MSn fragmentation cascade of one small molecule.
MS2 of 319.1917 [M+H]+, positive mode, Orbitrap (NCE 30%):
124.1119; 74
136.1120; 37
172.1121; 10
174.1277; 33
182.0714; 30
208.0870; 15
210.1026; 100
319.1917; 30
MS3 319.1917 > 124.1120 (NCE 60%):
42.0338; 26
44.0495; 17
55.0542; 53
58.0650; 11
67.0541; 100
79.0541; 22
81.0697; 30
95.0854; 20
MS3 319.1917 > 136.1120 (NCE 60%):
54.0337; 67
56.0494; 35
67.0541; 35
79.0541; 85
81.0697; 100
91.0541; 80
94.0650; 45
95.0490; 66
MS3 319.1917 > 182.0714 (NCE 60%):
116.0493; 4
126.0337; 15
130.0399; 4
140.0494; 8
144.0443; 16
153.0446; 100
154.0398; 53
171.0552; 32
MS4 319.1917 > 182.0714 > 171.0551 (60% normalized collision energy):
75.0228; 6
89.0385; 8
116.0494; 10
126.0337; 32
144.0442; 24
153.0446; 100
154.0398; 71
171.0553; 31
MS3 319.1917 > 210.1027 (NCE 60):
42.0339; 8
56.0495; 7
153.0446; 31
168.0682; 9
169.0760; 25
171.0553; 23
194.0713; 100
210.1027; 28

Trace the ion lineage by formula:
C20H23N4+ -(C12H9N3)-> C8H14N+
C20H23N4+ -(C11H9N3)-> C9H14N+
C20H23N4+ -(C9H15N)-> C11H8N3+
C20H23N4+ -(C7H11N)-> C13H12N3+
Question: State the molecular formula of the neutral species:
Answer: C20H22N4
Question: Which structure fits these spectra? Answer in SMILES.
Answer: N#Cc1cc(N2CC(N3CC4CCCC4C3)C2)nc2ccccc12
Question: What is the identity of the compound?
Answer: 2-(3-{octahydrocyclopenta[c]pyrrol-2-yl}azetidin-1-yl)quinoline-4-carbonitrile
